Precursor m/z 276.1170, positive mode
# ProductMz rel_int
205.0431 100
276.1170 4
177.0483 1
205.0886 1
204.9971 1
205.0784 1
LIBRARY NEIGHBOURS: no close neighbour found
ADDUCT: [M+H]+
FORMULA: C14H17N3OS
PRECURSOR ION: C14H18N3OS+
SMILES: CC1CN(C(=O)CSc2nc3ccccc3n2C)C1
INSTRUMENT: Orbitrap ID-X
COLLISION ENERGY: 20% (normalized)
